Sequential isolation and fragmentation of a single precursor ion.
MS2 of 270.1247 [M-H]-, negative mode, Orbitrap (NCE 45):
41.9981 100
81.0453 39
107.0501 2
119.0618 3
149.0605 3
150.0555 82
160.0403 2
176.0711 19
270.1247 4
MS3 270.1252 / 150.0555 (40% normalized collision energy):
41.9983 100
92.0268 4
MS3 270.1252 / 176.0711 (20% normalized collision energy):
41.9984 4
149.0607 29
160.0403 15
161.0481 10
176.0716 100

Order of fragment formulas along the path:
C15H16N3O2-, minus C7H8N2 gives C8H8NO2-
C15H16N3O2-, minus C5H6N2 gives C10H10NO2-
Based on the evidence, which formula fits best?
C15H17N3O2
Structure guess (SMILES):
COc1cccc(C(=O)NC2CCc3nc[nH]c3C2)c1
